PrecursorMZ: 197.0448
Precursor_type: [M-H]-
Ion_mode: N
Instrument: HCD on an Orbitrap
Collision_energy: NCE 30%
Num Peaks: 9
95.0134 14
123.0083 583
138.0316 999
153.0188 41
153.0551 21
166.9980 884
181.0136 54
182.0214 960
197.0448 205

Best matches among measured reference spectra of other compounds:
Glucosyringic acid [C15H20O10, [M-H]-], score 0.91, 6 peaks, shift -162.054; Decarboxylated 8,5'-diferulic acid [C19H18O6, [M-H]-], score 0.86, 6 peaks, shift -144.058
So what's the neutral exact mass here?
198.0528
Which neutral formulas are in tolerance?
C7H12F2O2S (-2.7 ppm), C10H11FOS (+3.1 ppm), C9H10O5 (-3.8 ppm), C5H6F4N4 (-4.0 ppm)
What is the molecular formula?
C9H10O5
Peak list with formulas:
182.0214 C8H6O5-, 181.0136 C8H5O5-, 166.9980 C7H3O5-, 138.0316 C7H6O3-, 123.0083 C6H3O3-
Class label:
Benzene and substituted derivatives
Best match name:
2-Hydroxy-3,4-dimethoxybenzoic acid
Top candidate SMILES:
COc1ccc(C(=O)O)c(O)c1OC
